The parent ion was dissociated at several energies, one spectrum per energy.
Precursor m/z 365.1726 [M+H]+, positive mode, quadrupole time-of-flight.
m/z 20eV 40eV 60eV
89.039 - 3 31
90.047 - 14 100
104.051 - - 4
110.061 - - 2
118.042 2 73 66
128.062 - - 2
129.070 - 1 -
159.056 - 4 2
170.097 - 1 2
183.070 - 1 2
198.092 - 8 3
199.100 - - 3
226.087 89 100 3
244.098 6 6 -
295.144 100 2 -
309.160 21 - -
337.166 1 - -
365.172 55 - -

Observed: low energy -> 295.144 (C18H19N2O2+) base peak; high energy -> 90.047 (C7H6+) base peak.
formula	C19H20N6O2
smiles	Cc1ccc(OCc2cccc(C(=O)N3CCCC3c3nnn[nH]3)c2)cn1
name	2-methyl-5-({3-[(2S)-2-(1H-1,2,3,4-tetrazol-5-yl)pyrrolidine-1-carbonyl]phenyl}methoxy)pyridine
